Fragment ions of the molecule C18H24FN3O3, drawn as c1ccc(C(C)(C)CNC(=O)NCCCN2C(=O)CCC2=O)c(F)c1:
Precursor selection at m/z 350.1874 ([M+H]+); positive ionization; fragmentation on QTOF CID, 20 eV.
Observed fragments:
157.098:100 140.071:55 168.119:26 350.187:22 183.077:16 151.092:5
Collision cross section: 182.3
